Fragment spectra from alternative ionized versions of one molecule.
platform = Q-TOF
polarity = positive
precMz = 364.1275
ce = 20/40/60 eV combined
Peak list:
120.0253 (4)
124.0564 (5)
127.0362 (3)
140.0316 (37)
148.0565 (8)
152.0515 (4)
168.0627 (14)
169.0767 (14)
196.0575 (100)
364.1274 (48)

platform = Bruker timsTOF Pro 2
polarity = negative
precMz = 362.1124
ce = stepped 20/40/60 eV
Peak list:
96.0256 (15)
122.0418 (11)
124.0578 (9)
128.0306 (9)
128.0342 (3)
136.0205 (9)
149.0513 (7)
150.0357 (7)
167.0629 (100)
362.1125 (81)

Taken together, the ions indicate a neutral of 363.1202 from 364.1275 as [M+H]+; 363.1197 from 362.1124 as [M-H]-.
Q: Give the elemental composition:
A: C18H16F3N3O2
Q: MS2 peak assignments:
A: from the [M-H]- precursor, 167.0629 C8H8FN2O-; 150.0357 C8H5FNO-; 136.0205 C7H3FNO-; 128.0306 C6H4F2N-; 96.0256 C5H3FN-
Q: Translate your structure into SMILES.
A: O=C(CCc1cncc(F)c1)NC1CC(=O)N(c2c(F)cccc2F)C1
